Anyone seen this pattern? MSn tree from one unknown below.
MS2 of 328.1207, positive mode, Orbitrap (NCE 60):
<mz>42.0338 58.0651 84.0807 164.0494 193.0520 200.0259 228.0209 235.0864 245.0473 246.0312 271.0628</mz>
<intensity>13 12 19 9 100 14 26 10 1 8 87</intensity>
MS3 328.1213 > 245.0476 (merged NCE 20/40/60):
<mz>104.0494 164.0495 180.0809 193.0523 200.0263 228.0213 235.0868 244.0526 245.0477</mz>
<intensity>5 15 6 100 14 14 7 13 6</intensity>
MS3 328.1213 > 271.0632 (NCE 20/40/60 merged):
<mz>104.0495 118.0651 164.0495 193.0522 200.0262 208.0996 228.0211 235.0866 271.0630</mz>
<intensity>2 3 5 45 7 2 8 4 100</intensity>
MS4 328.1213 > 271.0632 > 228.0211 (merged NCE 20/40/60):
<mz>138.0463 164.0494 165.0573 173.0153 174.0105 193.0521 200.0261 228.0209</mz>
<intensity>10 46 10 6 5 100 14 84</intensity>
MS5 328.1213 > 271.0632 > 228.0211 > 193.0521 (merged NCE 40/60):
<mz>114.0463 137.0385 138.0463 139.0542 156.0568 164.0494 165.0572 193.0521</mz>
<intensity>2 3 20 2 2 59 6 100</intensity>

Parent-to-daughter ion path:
C18H19ClN3O+ -(C5H9N)-> C13H10ClN2O+
C18H19ClN3O+ -(C3H7N)-> C15H12ClN2O+ -(C2H5N)-> C13H7ClNO+ -(Cl)-> C13H7NO+
Ionization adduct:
[M+H]+
Write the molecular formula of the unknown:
C18H18ClN3O
State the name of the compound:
loxapine
Translate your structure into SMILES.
c12ccccc1Oc1ccc(Cl)cc1C(N1CCN(C)CC1)=N2
